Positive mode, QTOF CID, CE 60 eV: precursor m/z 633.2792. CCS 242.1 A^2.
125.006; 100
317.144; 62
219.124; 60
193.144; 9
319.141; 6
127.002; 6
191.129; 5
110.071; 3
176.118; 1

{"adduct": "[2M+H]+", "formula": "C16H20N4OS", "groups": "amide, piperidine, thiophene", "smiles": "Cc1ccsc1C(=O)N1CCC(c2nnc3n2CCC3)CC1"}
